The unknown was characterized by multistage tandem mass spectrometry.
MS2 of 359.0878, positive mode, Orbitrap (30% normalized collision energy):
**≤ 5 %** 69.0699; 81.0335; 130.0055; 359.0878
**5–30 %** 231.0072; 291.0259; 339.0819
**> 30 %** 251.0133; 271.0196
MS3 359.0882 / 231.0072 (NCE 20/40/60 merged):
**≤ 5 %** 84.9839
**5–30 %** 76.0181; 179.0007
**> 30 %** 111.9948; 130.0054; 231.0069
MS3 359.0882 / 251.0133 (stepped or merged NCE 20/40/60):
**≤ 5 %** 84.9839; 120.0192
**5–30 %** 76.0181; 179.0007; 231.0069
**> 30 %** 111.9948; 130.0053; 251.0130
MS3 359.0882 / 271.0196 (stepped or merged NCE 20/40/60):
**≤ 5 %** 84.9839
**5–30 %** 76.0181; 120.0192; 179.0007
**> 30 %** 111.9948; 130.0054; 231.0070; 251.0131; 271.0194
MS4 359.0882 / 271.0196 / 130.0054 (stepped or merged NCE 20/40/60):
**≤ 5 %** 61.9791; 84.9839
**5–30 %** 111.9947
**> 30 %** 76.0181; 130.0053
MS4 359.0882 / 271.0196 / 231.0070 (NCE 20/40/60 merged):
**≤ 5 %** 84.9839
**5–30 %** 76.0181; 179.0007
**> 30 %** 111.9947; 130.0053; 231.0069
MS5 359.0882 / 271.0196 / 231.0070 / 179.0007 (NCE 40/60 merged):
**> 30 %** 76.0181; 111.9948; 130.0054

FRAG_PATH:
C15H15ClF3N4O+, minus C5H11F3 gives C10H4ClN4O+
C15H15ClF3N4O+, minus C5H10F2 gives C10H5ClFN4O+
C15H15ClF3N4O+, minus C5H9F gives C10H6ClF2N4O+, minus F2H2 gives C10H4ClN4O+, minus C2N2 gives C8H4ClN2O+
1. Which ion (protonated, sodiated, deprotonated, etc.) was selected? [M+H]+
2. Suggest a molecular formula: C15H14ClF3N4O
3. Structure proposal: O=C(NC1CCCC1)c1cnn(-c2ncccc2Cl)c1C(F)(F)F
